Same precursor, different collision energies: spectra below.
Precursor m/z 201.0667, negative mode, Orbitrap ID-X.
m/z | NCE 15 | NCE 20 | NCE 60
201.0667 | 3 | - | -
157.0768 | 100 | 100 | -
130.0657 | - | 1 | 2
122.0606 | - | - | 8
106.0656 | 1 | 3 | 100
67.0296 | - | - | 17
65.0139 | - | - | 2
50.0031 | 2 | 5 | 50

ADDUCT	[M-H]-
FRAGMENTS	157.0768 C10H9N2-; 67.0296 C3H3N2-; 50.0031 C3N-
FORMULA	C11H10N2O2
SMILES	Cc1ccc(-n2ccnc2)c(C(=O)O)c1
